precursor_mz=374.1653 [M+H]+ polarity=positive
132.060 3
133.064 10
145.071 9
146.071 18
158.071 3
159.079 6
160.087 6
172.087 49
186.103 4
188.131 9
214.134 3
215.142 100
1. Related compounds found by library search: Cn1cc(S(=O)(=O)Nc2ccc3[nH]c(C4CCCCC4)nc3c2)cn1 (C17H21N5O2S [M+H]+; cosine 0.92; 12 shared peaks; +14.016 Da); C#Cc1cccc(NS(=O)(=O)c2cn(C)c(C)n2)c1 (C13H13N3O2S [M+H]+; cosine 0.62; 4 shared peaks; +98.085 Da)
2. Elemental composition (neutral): C18H23N5O2S
3. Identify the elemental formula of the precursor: C18H24N5O2S+
4. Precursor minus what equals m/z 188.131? C6H8N3O2S
5. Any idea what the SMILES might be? c12cc(NS(=O)(=O)c3cnn(CC)c3)ccc1[nH]c(C1CCCCC1)n2
6. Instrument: Bruker timsTOF Pro 2
7. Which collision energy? 60 eV
8. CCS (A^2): 201.7
